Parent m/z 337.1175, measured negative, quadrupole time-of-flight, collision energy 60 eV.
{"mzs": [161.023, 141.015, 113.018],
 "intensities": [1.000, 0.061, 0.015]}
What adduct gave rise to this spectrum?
[M-H]-
Candidate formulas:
C17H17F3N2O2 (+1.7 ppm), C14H24ClFN2O2S (+4.9 ppm), C23H15FN2 (+8.4 ppm), C13H24Cl2N4O2 (-8.4 ppm); 70 CHNOPSFCl formulas within 10 ppm
Give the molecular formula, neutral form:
C17H17F3N2O2
Identify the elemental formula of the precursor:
C17H16F3N2O2-
Structure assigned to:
N-[1-(pyridin-3-yl)ethyl]-2-[2-(trifluoromethyl)phenoxy]propanamide
Please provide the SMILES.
CC(Oc1ccccc1C(F)(F)F)C(=O)NC(C)c1cccnc1
